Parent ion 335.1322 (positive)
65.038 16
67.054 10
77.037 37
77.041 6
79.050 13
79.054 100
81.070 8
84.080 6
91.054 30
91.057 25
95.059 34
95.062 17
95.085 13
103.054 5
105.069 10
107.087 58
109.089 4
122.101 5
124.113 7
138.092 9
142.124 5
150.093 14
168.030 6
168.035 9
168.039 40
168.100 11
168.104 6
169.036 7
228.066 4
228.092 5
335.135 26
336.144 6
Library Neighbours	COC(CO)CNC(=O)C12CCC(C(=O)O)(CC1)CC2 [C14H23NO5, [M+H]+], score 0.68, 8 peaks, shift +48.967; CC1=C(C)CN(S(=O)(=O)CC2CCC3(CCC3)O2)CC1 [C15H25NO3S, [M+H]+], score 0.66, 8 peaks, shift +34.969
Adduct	[M+H]+
Formula	C13H17F3N4O3
Precursor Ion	C13H18F3N4O3+
Smiles	O=C(NCc1nc(C(F)(F)F)no1)NC1CCC2(CC1)COC2
Instrument	Bruker timsTOF Pro 2
Collision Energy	stepped 20/40/60 eV
Ccs	170.7
